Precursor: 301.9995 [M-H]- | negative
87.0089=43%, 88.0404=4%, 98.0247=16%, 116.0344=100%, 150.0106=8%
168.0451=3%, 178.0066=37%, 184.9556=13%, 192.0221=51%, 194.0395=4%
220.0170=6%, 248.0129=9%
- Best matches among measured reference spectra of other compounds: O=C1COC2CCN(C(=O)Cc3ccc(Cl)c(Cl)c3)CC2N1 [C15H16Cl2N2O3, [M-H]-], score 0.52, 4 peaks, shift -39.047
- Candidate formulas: C12H11Cl2NO4 (+0.9 ppm), C9H13ClF2NO2PS (+2.2 ppm), C14H4F3N3S (-3.4 ppm), C9H10N3O5PS (-3.6 ppm), C9H7F5NO3P (-5.3 ppm); 61 CHNOPSFCl formulas within 10 ppm
- Anyone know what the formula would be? C12H11Cl2NO4
- Functional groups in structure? carboxylic acid; amide; alcohol; benzene ring; aryl chloride
- Resolved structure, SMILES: O=C(Cc1c(Cl)cccc1Cl)N1CC(O)(C(=O)O)C1
- MS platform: Bruker timsTOF Pro 2
- CE: 40 eV
- CCS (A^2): 168.2
